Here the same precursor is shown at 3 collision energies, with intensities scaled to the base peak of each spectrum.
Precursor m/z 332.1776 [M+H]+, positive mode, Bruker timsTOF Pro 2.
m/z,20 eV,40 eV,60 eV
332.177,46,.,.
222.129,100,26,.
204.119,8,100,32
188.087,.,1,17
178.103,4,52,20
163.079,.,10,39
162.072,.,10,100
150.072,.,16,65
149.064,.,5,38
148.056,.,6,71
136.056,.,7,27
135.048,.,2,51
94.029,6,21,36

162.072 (C10H9FN+) becomes the base peak at high energy, while 222.129 (C13H17FNO+) holds that role at low energy.
- Label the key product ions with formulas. 222.129 C13H17FNO+; 204.119 C13H15FN+; 188.087 C12H11FN+; 178.103 C11H13FN+; 162.072 C10H9FN+; 150.072 C9H9FN+; 149.064 C9H8FN+; 148.056 C9H7FN+
- Formula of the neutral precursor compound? C18H22FN3O2
- Any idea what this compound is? N-{1-[5-fluoro-2-(4-hydroxypiperidin-1-yl)phenyl]ethyl}-1H-pyrrole-2-carboxamide
- In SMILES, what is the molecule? CC(NC(=O)c1ccc[nH]1)c1cc(F)ccc1N1CCC(O)CC1
